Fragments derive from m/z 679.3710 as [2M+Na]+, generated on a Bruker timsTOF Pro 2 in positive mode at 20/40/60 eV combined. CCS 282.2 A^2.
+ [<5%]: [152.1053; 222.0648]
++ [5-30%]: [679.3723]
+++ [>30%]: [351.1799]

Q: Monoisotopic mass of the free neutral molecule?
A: 328.1899
Q: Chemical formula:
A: C18H24N4O2
Q: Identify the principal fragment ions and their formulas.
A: 351.1799 C18H24N4NaO2+; 152.1053 C7H15NNaO+
Q: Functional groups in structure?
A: urea; benzene ring; pyrrolidine; pyrazole
Q: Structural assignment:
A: CC(C)OC1CCN(C(=O)Nc2nn(C)cc2-c2ccccc2)C1
Q: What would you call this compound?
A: (3R)-N-(1-methyl-4-phenyl-1H-pyrazol-3-yl)-3-(propan-2-yloxy)pyrrolidine-1-carboxamide
